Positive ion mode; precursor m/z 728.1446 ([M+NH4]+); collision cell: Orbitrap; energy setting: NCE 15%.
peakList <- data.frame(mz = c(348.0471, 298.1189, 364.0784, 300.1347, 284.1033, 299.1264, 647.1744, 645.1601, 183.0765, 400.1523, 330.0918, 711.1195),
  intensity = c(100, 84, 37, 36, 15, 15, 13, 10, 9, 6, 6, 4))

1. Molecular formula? C31H30N6O6S4
2. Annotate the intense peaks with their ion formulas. 711.1195 C31H31N6O6S4+; 647.1744 C31H31N6O6S2+; 645.1601 C31H29N6O6S2+; 364.0784 C16H18N3O3S2+; 348.0471 C15H14N3O3S2+; 183.0765 C8H11N2O3+
3. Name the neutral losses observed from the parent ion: H3N (ammonia from the adduct) to 711.1195
4. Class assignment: Indoles and derivatives / Pyrroloindoles
5. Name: Chetomin
6. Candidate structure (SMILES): CN1C(=O)C2(Cc3cn(C45CC67SSC(CO)(C(=O)N6C4Nc4ccccc45)N(C)C7=O)c4ccccc34)SSC1(CO)C(=O)N2C
7. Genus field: Chaetomium
